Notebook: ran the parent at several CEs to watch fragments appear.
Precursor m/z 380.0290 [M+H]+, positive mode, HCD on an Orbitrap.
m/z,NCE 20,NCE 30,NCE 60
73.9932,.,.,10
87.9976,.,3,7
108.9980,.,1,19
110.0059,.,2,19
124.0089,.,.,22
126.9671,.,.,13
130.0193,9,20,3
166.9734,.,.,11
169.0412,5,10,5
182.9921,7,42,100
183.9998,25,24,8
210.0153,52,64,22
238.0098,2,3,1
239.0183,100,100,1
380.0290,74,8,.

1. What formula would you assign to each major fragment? 210.0153 C8H8N3S2+; 183.9998 C6H6N3S2+; 166.9734 C6H3N2S2+
2. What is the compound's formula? C16H14ClN3O2S2
3. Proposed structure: c1(OC(C)C(=O)Nc2nnc(-c3cccs3)s2)ccc(Cl)cc1C
